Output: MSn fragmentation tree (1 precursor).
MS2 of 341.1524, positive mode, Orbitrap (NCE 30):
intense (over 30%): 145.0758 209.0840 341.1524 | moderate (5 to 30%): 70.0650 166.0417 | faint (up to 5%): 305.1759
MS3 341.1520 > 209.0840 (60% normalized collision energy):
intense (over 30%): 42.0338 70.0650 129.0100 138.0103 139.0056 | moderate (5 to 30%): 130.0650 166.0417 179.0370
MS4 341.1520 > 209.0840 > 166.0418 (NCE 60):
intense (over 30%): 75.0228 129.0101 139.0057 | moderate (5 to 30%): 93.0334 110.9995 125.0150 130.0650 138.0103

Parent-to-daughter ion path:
C19H22ClN4+ -(C8H8N2)-> C11H14ClN2+ -(C2H5N)-> C9H9ClN+
Selected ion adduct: [M+H]+
Which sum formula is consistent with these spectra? C19H21ClN4
Write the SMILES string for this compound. Cn1c(CN2CCN(c3cccc(Cl)c3)CC2)nc2ccccc21
